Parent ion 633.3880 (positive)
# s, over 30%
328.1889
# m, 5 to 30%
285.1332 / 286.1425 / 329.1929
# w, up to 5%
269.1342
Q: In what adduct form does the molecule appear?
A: [2M+Na]+
Q: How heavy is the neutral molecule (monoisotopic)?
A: 305.1991
Q: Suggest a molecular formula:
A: C18H27NO3
Q: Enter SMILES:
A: Cc1ccc(CNC(=O)C2CCC(O)CC2)c(OC(C)C)c1
Q: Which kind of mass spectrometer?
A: Bruker timsTOF Pro 2
Q: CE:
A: 60 eV
Q: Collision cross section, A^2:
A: 252.4
